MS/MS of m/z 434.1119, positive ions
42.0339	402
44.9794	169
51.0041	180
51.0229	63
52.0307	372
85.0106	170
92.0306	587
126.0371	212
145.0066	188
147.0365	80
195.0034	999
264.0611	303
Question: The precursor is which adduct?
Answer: [M+H]+
Question: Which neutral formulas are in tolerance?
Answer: C14H25Cl2F4NO5 (+0.1 ppm), C16H21F2N5O3S2 (-1.8 ppm), C13H23Cl2F2N7OS (+3.8 ppm); 127 CHNOPSFCl formulas within 5 ppm
Question: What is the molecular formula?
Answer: C16H21F2N5O3S2
Question: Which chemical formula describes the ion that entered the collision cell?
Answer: C16H22F2N5O3S2+
Question: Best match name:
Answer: 1-{[1-(DIFLUOROMETHYL)-5-METHYL-1H-PYRAZOL-4-YL]SULFONYL}-N-[2-(2-METHYL-1,3-THIAZOL-4-YL)ETHYL]PROLINAMIDE
Question: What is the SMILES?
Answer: Cc1nc(CCNC(=O)C2CCCN2S(=O)(=O)c2cnn(C(F)F)c2C)cs1
Question: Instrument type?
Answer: Orbitrap ID-X, MSn scans merged into one pseudo-MS2
Question: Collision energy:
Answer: merged NCE 20/40/45/60
